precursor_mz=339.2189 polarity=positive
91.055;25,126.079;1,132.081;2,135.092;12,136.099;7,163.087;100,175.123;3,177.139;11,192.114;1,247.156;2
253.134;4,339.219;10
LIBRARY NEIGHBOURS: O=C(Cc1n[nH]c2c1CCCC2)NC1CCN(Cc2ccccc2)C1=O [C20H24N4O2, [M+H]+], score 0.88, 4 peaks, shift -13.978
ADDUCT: [M+H]+
NEUTRAL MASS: 338.2107
CANDIDATE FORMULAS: C20H26N4O (+2.8 ppm), C10H24F2N10O (+4.0 ppm), C13H31N4O4P (+9.9 ppm); 24 CHNOPSFCl formulas within 10 ppm
FORMULA: C20H26N4O
FRAGMENTS: 177.139 C11H17N2+, 163.087 C9H11N2O+, 136.099 C8H12N2+, 135.092 C8H11N2+, 91.055 C7H7+
DIAGNOSTIC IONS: 91.055 = benzyl/tropylium
RDBE: 10
GROUPS: amide, tertiary amine, benzene ring, piperazine, imidazole
SMILES: O=C(Cn1cnc2c1CCCC2)N1CCN(Cc2ccccc2)CC1
NAME: 1-(4-benzylpiperazin-1-yl)-2-(4,5,6,7-tetrahydro-1H-1,3-benzodiazol-1-yl)ethan-1-one
INSTRUMENT: Bruker timsTOF Pro 2
COLLISION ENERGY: 40 eV
CCS: 193.7
